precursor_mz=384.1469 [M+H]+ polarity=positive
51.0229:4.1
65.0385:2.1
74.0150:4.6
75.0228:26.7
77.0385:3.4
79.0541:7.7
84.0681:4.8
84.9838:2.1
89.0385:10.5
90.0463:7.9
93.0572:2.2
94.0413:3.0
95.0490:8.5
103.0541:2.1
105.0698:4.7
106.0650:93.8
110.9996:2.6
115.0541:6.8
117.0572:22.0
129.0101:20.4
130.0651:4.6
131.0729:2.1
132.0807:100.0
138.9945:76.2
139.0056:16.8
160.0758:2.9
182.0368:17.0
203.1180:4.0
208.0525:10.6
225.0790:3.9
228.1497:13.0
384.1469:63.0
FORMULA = C21H22ClN3O2
PRECURSOR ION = C21H23ClN3O2+
FRAGMENTS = 138.9945 C7H4ClO+; 132.0807 C9H10N+; 106.0650 C7H8N+
SMILES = O=C1Nc2ccccc2CCC1N1CCN(C(=O)c2cccc(Cl)c2)CC1
INSTRUMENT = Orbitrap ID-X, MSn scans merged into one pseudo-MS2
COLLISION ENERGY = merged NCE 20/30/40/45/60
